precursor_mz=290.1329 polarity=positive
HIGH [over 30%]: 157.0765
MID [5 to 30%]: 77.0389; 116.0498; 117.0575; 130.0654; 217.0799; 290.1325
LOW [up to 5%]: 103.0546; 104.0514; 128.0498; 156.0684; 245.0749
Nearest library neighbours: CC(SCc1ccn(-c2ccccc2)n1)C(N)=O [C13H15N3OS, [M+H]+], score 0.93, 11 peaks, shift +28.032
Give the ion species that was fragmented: [M+H]+
So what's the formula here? C15H19N3OS
What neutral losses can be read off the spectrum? C2H7N (dimethylamine or ethylamine) to 245.0749
2D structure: n1c(CSC(C)C(=O)N(C)C)ccn1-c1ccccc1
Instrument: Bruker timsTOF Pro 2
Collision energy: stepped 20/40/60 eV
CCS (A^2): 164.4
